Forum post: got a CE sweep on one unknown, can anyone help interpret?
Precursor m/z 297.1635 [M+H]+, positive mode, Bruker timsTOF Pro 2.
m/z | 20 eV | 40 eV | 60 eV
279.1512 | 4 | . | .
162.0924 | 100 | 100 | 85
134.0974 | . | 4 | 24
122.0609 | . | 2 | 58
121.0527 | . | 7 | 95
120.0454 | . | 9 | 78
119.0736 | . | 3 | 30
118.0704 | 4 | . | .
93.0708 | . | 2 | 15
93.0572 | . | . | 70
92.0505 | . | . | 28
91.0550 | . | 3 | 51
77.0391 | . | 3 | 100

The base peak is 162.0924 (C10H12NO+) when the collision energy is low and 77.0391 (C6H5+) when it is high.
Q: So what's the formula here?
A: C15H24N2O2S
Q: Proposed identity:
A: 1-cyclopropyl-N-[4-hydroxy-3-(methylsulfanyl)butan-2-yl]-2,5-dimethyl-1H-pyrrole-3-carboxamide
Q: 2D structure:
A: OCC(SC)C(C)NC(=O)c1cc(C)n(C2CC2)c1C
